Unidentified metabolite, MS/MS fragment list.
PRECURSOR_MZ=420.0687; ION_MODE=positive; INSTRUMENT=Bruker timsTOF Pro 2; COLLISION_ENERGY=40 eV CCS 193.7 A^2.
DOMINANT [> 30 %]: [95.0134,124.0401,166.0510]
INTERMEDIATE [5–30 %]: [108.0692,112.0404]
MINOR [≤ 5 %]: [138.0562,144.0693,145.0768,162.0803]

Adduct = [M+H]+
Neutral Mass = 419.0610
Precursor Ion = C18H18N3O5S2+
Fragments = 166.0510 C8H8NO3+; 124.0401 C6H6NO2+; 95.0134 C5H3O2+
Formula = C18H17N3O5S2
Rdbe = 12
Groups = amide; aniline nitrogen; sulfonamide; benzene ring; furan; thiophene
Smiles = O=C(CCNC(=O)c1ccoc1)Nc1ccccc1NS(=O)(=O)c1cccs1
